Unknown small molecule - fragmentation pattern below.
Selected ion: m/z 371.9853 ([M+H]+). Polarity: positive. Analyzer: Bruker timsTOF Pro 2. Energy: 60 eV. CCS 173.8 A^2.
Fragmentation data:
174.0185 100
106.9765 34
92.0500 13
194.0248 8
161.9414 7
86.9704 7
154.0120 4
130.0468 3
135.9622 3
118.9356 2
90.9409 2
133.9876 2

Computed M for [M+H]+: 371.9853 - 1.0073 = 370.9780
Only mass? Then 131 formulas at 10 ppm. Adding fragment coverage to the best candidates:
C11H9ClF3N3O2S2 +0.9 ppm, 100%
C13H13Cl2F2NOS2 -0.9 ppm, 100%
C10H9F3N3O3PS2 +1.4 ppm, 100%
Candidates C11H9ClF3N3O2S2 and C13H13Cl2F2NOS2 share identical fragment coverage; final call C11H9ClF3N3O2S2 (+0.9 ppm, RDBE 7).
Which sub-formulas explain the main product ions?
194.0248 C7H7F3NS+, loss of C4H3ClN2O2S
174.0185 C7H6F2NS+, loss of C4H4ClFN2O2S
161.9414 C4HClNO2S+, loss of C7H9F3N2S
154.0120 C7H5FNS+, loss of C4H5ClF2N2O2S
135.9622 C3H3ClNOS+, loss of C8H7F3N2OS
Substructure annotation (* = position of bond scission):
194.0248 *C(C)(C)c1nc(C(F)(F)F)cs1
161.9414 *C(=O)c1snc(O)c1Cl
135.9622 *c1snc(O)c1Cl
The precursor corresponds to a C11H9ClF3N3O2S2 species with structure CC(C)(NC(=O)c1snc(O)c1Cl)c1nc(C(F)(F)F)cs1.
